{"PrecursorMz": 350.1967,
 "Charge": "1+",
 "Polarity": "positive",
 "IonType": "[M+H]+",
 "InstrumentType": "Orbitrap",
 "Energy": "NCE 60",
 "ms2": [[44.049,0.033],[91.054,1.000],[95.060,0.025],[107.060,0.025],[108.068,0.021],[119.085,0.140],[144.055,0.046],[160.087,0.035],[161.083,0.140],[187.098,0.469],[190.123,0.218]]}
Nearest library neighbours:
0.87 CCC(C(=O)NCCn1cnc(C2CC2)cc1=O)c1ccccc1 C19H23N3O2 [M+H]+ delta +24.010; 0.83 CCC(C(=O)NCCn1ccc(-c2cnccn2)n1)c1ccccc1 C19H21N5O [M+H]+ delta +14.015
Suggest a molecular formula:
C20H23N5O
Precursor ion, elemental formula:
C20H24N5O+
Which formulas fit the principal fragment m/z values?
190.123 C12H16NO+, 187.098 C10H11N4+, 144.055 C8H6N3+, 119.085 C9H11+, 91.054 C7H7+
Key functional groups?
amide, benzene ring
Can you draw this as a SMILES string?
CCC(C(=O)NCCNc1ccc(-n2cccc2)nn1)c1ccccc1
